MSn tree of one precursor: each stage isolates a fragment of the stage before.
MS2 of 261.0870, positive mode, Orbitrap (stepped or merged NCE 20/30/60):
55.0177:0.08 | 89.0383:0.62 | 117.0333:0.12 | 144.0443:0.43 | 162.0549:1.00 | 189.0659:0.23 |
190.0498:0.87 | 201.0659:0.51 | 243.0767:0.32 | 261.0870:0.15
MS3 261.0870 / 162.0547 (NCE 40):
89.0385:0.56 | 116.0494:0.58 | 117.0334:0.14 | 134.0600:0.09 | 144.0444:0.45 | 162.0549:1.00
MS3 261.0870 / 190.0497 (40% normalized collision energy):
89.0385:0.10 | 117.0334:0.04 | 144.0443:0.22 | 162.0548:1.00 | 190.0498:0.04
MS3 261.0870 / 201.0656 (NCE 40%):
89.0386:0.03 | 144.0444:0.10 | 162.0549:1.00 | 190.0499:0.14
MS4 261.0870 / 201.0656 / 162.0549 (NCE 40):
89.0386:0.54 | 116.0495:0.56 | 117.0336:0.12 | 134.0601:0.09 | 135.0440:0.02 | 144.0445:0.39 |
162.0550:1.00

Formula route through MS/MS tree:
C13H13N2O4+, minus C2H4O2 gives C11H9N2O2+, minus C2HN gives C9H8NO2+
Q: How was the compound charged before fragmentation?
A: [M+H]+
Q: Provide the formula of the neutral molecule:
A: C13H12N2O4
Q: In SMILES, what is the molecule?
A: OC(=O)CCNC(=O)c1cc2ccccc2c(=O)[nH]1
